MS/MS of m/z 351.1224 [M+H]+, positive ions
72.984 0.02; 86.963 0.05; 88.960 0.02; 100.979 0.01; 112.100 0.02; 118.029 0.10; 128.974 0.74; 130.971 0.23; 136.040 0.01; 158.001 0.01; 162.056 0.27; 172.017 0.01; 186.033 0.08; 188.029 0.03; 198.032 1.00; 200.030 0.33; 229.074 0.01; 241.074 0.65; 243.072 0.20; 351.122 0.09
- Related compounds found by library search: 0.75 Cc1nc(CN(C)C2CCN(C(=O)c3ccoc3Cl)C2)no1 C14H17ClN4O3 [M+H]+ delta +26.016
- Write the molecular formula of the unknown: C16H19ClN4O3
- Peak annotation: 241.074 C11H14ClN2O2+; 198.032 C9H9ClNO2+; 128.974 C5H2ClO2+
- In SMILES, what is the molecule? O=C(c1ccoc1Cl)N1CCCN(Cc2noc(C3CC3)n2)CC1
- Instrument: Bruker timsTOF Pro 2
- Energy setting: 20/40/60 eV combined
- CCS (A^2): 177.7
